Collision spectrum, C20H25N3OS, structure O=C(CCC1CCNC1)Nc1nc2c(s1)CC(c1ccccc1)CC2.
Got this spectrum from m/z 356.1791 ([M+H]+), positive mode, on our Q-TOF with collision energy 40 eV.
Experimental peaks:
{"mz": [82.0659, 126.0923, 127.0333, 231.0957],
 "abundance": [0.079, 0.113, 0.112, 1.000]}
